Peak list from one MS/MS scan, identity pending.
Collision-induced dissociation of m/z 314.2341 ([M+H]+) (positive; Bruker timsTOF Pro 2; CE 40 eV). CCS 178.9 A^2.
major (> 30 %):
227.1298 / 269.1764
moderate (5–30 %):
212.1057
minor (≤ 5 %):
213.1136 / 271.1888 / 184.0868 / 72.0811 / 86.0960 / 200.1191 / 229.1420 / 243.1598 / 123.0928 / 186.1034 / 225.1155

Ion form [M+H]+; neutral M computed as 314.2341 - 1.0073 = 313.2268.
For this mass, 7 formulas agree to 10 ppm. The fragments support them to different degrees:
C18H27N5 +0.6 ppm, 96%
C15H28FN5O -3.1 ppm, 28%
C18H32FNS +9.2 ppm, 5%
C10H28FN7O3 +9.8 ppm, 6%
Note: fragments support C18H27N5 best. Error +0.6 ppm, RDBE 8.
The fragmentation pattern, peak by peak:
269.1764 C16H21N4+, loss of dimethylamine or ethylamine (C2H7N)
227.1298 C13H15N4+, loss of C5H13N
213.1136 C12H13N4+, loss of C6H15N
212.1057 C12H12N4+, loss of C6H16N
The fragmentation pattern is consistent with CCc1cc(N(CCN(C)C)C(C)C)nc(-c2ccncc2)n1, formula C18H27N5.
